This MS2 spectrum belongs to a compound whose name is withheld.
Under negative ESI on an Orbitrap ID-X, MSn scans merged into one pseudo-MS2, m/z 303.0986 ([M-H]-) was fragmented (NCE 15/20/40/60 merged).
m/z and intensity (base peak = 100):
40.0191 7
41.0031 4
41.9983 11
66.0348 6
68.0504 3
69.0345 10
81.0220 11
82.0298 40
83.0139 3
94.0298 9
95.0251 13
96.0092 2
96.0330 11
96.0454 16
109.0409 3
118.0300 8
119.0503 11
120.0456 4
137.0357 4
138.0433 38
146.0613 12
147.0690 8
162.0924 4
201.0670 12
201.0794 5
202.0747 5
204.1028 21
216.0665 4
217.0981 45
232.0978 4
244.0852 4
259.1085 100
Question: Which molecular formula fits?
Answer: C15H16N2O5
Question: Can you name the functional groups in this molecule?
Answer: carboxylic acid, amide, methoxy, benzene ring
Question: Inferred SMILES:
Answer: COc1ccc(C(NC(=O)Cc2cc(C)on2)C(=O)O)cc1
